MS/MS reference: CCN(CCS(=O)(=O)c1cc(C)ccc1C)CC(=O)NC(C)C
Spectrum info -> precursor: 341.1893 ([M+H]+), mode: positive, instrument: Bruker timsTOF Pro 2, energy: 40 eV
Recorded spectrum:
TALL (>30%): 84.081	105.070	254.121. MEDIUM (5-30%): 100.076	119.086	169.033. SHORT (<5%): 157.134	197.064.
